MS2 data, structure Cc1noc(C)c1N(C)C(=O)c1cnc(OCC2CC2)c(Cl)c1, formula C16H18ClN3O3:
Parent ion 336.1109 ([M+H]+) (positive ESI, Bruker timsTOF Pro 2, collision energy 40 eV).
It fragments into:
86.0599	246
155.9853	759	C6H3ClNO2+
169.0167	565	C7H6ClN2O+
170.0236	294
198.0193	999
